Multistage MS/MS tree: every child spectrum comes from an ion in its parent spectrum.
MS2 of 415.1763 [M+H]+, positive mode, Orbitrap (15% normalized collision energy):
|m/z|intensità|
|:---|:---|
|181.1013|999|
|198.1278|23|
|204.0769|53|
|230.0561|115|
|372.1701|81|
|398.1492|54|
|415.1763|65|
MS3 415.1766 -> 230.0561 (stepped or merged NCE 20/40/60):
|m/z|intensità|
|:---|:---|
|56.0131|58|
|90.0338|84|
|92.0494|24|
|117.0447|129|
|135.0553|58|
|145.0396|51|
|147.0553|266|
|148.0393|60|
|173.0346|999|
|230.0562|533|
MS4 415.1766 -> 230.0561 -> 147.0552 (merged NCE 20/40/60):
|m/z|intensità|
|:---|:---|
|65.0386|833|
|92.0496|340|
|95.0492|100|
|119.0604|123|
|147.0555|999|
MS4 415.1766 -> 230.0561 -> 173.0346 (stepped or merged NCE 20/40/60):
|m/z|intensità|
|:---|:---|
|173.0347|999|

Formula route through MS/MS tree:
C24H23N4O3+ -(C13H15N)-> C11H8N3O3+ -(C3HNO2)-> C8H7N2O+
C24H23N4O3+ -(C13H15N)-> C11H8N3O3+ -(C2H3NO)-> C9H5N2O2+
Determine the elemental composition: C24H22N4O3. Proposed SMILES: Cc1ccc(-c2cccc(CNC(=O)Nc3cccc(N4C(=O)CNC4=O)c3)c2)cc1.
